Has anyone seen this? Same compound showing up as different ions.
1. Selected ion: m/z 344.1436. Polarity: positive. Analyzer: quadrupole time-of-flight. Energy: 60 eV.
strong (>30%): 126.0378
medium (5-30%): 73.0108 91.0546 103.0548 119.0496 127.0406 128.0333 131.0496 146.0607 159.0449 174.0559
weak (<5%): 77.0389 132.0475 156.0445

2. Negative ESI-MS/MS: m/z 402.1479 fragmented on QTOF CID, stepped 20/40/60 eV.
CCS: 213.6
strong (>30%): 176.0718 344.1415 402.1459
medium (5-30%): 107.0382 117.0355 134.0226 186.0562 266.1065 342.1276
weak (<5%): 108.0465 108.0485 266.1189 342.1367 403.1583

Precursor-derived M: 343.1363 from 344.1436 as [M+H]+; 343.1340 from 402.1479 as [M+CH3COO]-.
1. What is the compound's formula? C18H21N3O2S
2. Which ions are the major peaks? from the [M+H]+ precursor, 174.0559 C10H8NO2+; 146.0607 C9H8NO+; 131.0496 C9H7O+; 126.0378 C6H8NS+; 91.0546 C7H7+
3. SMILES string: Cc1csc(C(C)NC(=O)c2oc3ccccc3c2CN(C)C)n1
